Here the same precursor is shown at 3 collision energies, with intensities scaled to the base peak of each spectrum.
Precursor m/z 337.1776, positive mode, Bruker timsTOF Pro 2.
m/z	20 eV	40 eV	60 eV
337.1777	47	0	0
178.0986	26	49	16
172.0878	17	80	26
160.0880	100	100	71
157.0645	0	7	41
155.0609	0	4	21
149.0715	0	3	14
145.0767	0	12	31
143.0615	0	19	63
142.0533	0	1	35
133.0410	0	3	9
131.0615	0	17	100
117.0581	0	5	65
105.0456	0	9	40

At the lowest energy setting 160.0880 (C9H10N3+) is the base peak; at the highest, 131.0615 (C8H7N2+) is.
Adduct: [M+H]+
Fragments: 178.0986 C9H12N3O+; 172.0878 C10H10N3+; 160.0880 C9H10N3+; 155.0609 C10H7N2+; 149.0715 C8H9N2O+; 143.0615 C9H7N2+; 142.0533 C9H6N2+; 131.0615 C8H7N2+
Formula: C18H20N6O
Smiles: CN(C)C(=O)c1ccnc(NCc2cn(C)nc2-c2cccnc2)c1
